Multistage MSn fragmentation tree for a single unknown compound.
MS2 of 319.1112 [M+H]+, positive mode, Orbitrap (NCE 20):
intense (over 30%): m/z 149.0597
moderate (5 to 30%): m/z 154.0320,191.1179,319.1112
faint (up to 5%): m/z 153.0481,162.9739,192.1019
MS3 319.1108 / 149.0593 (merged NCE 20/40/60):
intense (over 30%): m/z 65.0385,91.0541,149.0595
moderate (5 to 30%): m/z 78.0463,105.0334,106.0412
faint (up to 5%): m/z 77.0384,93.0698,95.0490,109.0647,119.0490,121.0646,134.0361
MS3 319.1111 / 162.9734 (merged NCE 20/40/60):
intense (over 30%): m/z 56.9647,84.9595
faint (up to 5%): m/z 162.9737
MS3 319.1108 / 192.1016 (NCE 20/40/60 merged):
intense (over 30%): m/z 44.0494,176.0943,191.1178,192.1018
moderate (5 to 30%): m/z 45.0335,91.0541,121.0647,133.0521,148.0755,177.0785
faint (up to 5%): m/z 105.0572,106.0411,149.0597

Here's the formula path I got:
C16H19N2O3S+, minus C7H10N2OS gives C9H9O2+
C16H19N2O3S+, minus C5H5NOS gives C11H14NO2+
Question: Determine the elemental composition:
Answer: C16H18N2O3S
Question: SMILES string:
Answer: c1csc(C(=O)NCCNC(=O)c2cccc(C)c2OC)c1
